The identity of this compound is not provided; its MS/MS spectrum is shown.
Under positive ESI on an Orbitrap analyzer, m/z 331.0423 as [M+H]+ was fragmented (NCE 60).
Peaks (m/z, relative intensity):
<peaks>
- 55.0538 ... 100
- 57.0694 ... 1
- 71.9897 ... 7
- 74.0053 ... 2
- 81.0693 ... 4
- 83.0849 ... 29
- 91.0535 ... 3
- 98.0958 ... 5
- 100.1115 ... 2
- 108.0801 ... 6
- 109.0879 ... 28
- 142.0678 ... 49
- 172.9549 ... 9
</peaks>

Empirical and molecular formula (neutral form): C14H16Cl2N2OS. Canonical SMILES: c1cc(Cl)cc(Cl)c1C(=O)NC(=S)N1CCCCCC1.
